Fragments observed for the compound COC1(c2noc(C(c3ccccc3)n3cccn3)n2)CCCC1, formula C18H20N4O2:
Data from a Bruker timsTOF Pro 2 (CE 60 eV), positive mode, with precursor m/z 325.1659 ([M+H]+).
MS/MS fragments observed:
67.055:11 77.039:22 89.039:13 90.047:38 99.081:100 103.055:31 104.051:46 116.051:11 118.042:12 127.055:11 128.063:30 130.066:32 131.063:16 132.045:15 157.078:39 169.077:14
